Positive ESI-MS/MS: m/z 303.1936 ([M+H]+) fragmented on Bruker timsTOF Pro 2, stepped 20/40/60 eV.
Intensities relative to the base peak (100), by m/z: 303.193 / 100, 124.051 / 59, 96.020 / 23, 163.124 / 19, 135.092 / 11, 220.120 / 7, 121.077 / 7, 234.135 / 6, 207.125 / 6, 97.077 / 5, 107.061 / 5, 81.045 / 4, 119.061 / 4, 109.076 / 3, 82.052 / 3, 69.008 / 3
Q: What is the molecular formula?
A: C15H22N6O
Q: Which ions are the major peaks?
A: 207.125 C10H15N4O+; 163.124 C10H15N2+; 135.092 C8H11N2+; 124.051 C5H6N3O+; 121.077 C7H9N2+; 107.061 C6H7N2+; 97.077 C5H9N2+; 96.020 C3H2N3O+
Q: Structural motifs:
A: amide; piperidine; imidazole
Q: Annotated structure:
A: O=C(c1cnn(CC)n1)N1CCCCC1c1nccn1CC
Q: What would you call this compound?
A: 2-(1-ethyl-1H-imidazol-2-yl)-1-(2-ethyl-2H-1,2,3-triazole-4-carbonyl)piperidine
